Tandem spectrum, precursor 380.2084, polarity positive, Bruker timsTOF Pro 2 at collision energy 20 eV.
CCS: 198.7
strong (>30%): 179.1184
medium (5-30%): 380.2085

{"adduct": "[M+H]+", "neutral_mass": "379.2008", "formula": "C21H25N5O2", "fragments": "179.1184 C10H15N2O+", "smiles": "c1ccccc1Cn1cc(C(=O)NC2CCCc3cn(CCOC)nc32)cn1"}
